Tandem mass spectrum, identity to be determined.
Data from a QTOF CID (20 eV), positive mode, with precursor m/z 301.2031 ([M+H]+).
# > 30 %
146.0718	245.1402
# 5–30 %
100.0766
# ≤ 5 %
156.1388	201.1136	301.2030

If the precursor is [M+H]+, then M = 301.2031 - 1.0073 = 300.1958 Da.
The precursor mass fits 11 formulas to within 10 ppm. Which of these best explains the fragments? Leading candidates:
C17H24N4O +2.7 ppm, 100%
C15H29N2O2P -2.8 ppm, 100%
C16H29ClN2O -3.4 ppm, 100%
Fragment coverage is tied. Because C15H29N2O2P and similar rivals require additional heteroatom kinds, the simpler C17H24N4O is chosen (+2.7 ppm; RDBE 8).
Explaining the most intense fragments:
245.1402 C13H17N4O+, loss of butene (C4H8)
146.0718 C8H8N3+, loss of C9H17NO
100.0766 C5H10NO+, loss of C12H15N3
Cleaved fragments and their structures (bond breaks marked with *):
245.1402 *OC1CC(NCc2nncn2-c2ccccc2)C1
146.0718 *c1nncn1-c1ccccc1
100.0766 *CNC1CC(O*)C1
Note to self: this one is CC(C)(C)OC1CC(NCc2nncn2-c2ccccc2)C1, C17H24N4O.
